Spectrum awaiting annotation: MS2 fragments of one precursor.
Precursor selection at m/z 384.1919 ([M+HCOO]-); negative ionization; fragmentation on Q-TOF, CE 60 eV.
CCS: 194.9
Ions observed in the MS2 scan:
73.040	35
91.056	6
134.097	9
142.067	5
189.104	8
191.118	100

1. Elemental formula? C20H25N3O2
2. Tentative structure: Cc1ccc(CNC(=O)NCC(=O)NCCCc2ccccc2)cc1
